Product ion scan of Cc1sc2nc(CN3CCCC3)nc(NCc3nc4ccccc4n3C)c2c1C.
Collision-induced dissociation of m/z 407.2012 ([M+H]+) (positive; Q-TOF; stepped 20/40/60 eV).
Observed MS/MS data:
Tall: m/z 145.077 [C9H9N2+], 407.202 [C22H27N6S+]
Medium: m/z 133.077 [C8H9N2+], 175.033 [C9H7N2S+], 177.049 [C9H9N2S+], 204.060 [C10H10N3S+], 206.071, 275.132 [C14H19N4S+], 336.128 [C18H18N5S+]
Short: m/z 84.081 [C5H10N+], 92.050, 131.060 [C8H7N2+], 150.038, 179.064 [C9H11N2S+], 189.036 [C9H7N3S+], 192.060 [C9H10N3S+], 193.067 [C9H11N3S+], 218.076 [C11H12N3S+], 261.117 [C13H17N4S+], 338.127
CCS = 196.7
